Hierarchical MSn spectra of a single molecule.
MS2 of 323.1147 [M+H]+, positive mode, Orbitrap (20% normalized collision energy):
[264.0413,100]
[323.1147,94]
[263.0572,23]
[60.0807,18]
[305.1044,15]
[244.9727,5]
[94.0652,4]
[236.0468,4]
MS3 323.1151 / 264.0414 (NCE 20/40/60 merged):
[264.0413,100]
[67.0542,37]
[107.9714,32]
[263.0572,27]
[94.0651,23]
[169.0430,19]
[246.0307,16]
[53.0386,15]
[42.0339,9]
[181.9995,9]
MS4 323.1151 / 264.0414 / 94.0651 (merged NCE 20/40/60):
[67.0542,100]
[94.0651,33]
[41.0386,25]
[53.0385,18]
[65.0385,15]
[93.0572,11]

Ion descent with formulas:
C12H18F3N4OS+, minus C3H9N gives C9H9F3N3OS+, minus C3HF3N2OS gives C6H8N+
{"formula": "C12H17F3N4OS", "smiles": "CCCNC(=O)C1CCCN(c2nc(C(F)(F)F)ns2)C1"}
